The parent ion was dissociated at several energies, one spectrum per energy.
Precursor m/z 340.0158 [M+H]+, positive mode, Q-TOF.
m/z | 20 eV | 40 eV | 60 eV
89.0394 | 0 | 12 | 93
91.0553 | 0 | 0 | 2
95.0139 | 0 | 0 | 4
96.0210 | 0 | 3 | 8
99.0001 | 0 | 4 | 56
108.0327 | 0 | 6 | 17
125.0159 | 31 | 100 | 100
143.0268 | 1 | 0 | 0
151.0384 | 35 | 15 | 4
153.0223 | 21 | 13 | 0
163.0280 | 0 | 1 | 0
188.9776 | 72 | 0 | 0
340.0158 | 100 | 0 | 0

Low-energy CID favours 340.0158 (C13H11ClN3O4S+), whereas high-energy CID favours 125.0159 (C7H6Cl+).
Fragments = 188.9776 C7H6ClO2S+, 125.0159 C7H6Cl+, 89.0394 C7H5+
Formula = C13H10ClN3O4S
Smiles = Cc1ccc(Cl)c(S(=O)(=O)Nc2nnc(-c3ccco3)o2)c1
